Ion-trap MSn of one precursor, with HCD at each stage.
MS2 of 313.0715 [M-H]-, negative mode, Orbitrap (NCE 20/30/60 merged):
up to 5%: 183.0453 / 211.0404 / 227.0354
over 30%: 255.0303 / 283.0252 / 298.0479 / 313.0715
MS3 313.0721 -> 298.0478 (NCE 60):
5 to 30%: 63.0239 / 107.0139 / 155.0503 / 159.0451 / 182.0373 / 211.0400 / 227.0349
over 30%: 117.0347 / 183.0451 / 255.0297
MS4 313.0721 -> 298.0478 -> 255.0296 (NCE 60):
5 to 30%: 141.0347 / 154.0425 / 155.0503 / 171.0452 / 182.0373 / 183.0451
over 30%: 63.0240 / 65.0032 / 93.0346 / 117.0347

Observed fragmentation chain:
C17H13O6- -(CH3)-> C16H10O6- -(C2H3O)-> C14H7O5-
- Assigned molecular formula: C17H14O6
- Which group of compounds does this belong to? Phenylpropanoids and polyketides > Flavonoids
- From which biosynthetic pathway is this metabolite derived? Shikimates and Phenylpropanoids > Flavonoids > Flavonols
- Please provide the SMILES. COc1cc(O)c2c(=O)c(OC)c(-c3ccc(O)cc3)oc2c1
- Name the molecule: Kumatakenin
- Natural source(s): Glycyrrhiza glabra, Chiliadenus iphionoides, Glycyrrhiza aspera and others
